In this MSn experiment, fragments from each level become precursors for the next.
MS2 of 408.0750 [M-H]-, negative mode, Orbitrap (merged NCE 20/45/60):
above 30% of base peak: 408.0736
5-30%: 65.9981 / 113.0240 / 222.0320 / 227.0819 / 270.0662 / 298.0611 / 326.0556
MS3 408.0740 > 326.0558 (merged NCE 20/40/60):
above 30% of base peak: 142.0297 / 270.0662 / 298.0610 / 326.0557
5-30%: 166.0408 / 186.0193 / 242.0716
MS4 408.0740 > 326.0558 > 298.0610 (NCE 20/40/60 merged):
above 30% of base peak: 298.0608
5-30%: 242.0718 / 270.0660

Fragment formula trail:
C21H15ClN3O4- -(C2H7ClO)-> C19H8N3O3- -(CO)-> C18H8N3O2-
formula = C21H16ClN3O4
smiles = C(=C1C=Nc2ncccc21)c1oc(Nc2ccccc2Cl)c(C(=O)OCC)c1O
name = Cdc7-IN-1
